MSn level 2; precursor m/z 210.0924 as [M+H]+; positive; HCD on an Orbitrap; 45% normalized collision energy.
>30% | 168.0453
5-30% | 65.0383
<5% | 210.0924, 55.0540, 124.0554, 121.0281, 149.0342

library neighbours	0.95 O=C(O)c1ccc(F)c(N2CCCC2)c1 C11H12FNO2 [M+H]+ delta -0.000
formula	C11H12FNO2
fragments	168.0453 C8H7FNO2+, 55.0540 C4H7+
smiles	O=C(O)c1ccc(N2CCCC2)c(F)c1
name	3-fluoro-4-pyrrolidinobenzoic acid
